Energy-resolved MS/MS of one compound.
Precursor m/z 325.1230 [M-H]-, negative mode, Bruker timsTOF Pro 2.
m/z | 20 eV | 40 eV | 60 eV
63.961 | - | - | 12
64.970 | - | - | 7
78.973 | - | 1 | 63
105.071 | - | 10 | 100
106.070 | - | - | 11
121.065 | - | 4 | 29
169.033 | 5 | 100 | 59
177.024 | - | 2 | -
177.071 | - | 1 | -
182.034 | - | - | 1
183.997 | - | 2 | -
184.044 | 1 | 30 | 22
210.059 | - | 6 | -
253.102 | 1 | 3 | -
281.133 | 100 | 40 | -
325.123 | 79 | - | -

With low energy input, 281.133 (C14H21N2O2S-) is the prominent product ion; with high energy input, 105.071 (C8H9-) is.
Fragments: 281.133 C14H21N2O2S-; 184.044 C8H10NO2S-; 169.033 C8H9O2S-; 105.071 C8H9-; 78.973 HNO2S-; 63.961 O2S-
Formula: C15H22N2O4S
Smiles: Cc1ccc(C)c(S(=O)(=O)N2CCN(C(C)C(=O)O)CC2)c1
